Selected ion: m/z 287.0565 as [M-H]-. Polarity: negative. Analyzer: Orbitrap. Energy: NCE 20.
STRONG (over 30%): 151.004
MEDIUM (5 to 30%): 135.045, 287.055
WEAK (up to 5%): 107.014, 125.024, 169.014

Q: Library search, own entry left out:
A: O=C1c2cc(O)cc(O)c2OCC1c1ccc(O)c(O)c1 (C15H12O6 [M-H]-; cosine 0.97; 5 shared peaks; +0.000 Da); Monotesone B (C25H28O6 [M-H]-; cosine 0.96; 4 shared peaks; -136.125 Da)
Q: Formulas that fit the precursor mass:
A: C15H12O6 (+1.3 ppm), C8H18ClN2O5P (-1.4 ppm), C10H19Cl2FN2S (+2.7 ppm), C9H13N4O5P (+4.9 ppm); 24 CHNOPSFCl formulas within 5 ppm
Q: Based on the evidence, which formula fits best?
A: C15H12O6
Q: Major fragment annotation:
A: 151.004 C7H3O4-, 135.045 C8H7O2-, 125.024 C6H5O3-
Q: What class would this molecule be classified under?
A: Flavans
Q: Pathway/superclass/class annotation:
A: Shikimates and Phenylpropanoids; Flavonoids
Q: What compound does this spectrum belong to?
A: Eriodictyol
Q: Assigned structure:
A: Oc1cc(O)c2c(c1)OC(c1ccc(O)c(O)c1)CC2=O
